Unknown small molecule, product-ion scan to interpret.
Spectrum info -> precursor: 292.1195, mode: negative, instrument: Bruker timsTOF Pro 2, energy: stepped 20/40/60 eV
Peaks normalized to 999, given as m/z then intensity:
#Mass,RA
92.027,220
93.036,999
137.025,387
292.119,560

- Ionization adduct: [M-H]-
- Elemental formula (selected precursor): C15H18NO5-
- Determine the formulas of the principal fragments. 137.025 C7H5O3-, 93.036 C6H5O-, 92.027 C6H4O-
- The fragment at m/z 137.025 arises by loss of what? C8H13NO2
- Which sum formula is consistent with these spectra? C15H19NO5
- Ring/double-bond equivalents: 7
- Structure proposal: O=C(O)c1ccc(OCCNC(=O)C2CCCCO2)cc1
- What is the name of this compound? 4-{2-[(oxan-2-yl)formamido]ethoxy}benzoic acid
